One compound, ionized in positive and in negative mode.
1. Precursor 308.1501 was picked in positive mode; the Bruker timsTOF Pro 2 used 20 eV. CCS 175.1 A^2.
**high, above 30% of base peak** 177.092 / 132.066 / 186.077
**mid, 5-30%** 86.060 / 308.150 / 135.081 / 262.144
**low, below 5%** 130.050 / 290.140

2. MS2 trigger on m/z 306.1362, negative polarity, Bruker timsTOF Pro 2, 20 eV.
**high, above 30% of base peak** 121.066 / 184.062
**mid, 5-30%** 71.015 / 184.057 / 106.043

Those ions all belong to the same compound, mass 307.1428 from 308.1501 as [M+H]+; 307.1435 from 306.1362 as [M-H]-.
Formula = C16H21NO5
Fragments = from the [M+H]+ precursor, 186.077 C8H12NO4+, 177.092 C11H13O2+, 135.081 C9H11O+, 132.066 C5H10NO3+, 86.060 C4H8NO+
Smiles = Cc1cccc(OCCC(=O)N2CCOCC2C(=O)O)c1C
Name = 4-[3-(2,3-dimethylphenoxy)propanoyl]morpholine-3-carboxylic acid
